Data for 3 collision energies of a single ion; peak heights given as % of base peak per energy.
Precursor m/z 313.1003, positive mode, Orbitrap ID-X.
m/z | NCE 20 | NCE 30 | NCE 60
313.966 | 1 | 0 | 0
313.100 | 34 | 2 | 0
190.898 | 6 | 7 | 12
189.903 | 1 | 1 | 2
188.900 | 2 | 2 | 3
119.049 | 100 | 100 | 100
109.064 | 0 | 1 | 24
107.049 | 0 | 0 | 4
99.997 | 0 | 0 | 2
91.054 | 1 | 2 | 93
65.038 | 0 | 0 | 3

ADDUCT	[M+H]+
FRAGMENTS	119.049 C8H7O+, 91.054 C7H7+
FORMULA	C17H16N2O2S
SMILES	CCOc1ccc2nc(NC(=O)c3ccccc3C)sc2c1
